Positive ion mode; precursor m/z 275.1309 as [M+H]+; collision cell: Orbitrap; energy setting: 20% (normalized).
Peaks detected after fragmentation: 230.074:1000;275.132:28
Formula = C16H19ClN2
Class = Organoheterocyclic compounds > Pyridines and derivatives > Pheniramines
Smiles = CN(C)CCC(c1ccc(Cl)cc1)c1ccccn1
Name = Dexchlorpheniramine
